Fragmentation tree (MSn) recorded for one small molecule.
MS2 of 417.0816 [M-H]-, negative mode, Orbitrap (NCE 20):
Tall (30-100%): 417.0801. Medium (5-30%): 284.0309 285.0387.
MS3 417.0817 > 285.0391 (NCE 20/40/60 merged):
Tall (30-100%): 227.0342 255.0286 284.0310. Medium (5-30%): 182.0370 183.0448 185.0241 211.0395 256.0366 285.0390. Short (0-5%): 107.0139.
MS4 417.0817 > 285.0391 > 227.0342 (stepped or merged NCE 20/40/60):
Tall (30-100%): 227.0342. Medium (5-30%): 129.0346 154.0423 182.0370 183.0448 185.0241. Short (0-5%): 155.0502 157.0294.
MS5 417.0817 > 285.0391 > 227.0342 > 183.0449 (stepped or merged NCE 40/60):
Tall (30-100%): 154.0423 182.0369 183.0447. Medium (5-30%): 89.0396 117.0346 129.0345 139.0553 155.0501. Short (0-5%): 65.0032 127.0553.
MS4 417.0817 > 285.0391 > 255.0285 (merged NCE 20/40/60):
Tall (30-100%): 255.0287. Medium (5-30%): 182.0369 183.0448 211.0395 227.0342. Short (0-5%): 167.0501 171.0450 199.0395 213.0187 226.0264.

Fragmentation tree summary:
C20H17O10- -(C5H8O4)-> C15H9O6- -(C2H2O2)-> C13H7O4- -(CO2)-> C12H7O2-
C20H17O10- -(C5H8O4)-> C15H9O6- -(CH2O)-> C14H7O5-
1. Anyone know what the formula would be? C20H18O10
2. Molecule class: Flavonoids / Flavonoid glycosides
3. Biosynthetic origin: Shikimates and Phenylpropanoids / Flavonoids
4. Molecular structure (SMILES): O=c1c(OC2OCC(O)C(O)C2O)c(-c2ccc(O)cc2)oc2cc(O)cc(O)c12
5. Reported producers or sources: Rosa gallica, Rosa chinensis
